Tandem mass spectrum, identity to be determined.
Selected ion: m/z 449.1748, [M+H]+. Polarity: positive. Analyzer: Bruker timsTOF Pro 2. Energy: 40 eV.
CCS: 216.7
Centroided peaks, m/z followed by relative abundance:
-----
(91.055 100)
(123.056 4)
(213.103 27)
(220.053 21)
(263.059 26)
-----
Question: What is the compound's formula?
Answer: C25H25ClN4O2
Question: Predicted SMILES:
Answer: Cc1nn(Cc2ccccc2)c(C)c1C(=O)N1CCC(c2nc3cc(Cl)ccc3o2)CC1
